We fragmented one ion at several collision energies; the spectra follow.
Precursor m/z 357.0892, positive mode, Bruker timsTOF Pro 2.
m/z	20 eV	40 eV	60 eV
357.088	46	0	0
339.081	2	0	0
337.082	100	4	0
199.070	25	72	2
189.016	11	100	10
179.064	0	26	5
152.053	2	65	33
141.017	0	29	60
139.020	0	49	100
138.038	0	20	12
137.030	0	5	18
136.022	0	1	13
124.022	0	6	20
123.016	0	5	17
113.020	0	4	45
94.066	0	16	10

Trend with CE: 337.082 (C16H15F2N2O2S+) dominant early, 139.020 (C7H4FO2+) dominant late.
Precursor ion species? [M+H]+
Label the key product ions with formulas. 337.082 C16H15F2N2O2S+; 189.016 C8H4F3O2+; 152.053 C8H10NS+; 139.020 C7H4FO2+; 138.038 C7H8NS+; 137.030 C7H7NS+; 136.022 C7H6NS+; 124.022 C6H6NS+
Formula: C16H15F3N2O2S
Give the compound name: 1-[2-(difluoromethoxy)-6-fluorobenzoyl]-4-(1,3-thiazol-2-yl)piperidine
Structural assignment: FC(F)Oc1cccc(F)c1C(=O)N1CCC(c2nccs2)CC1
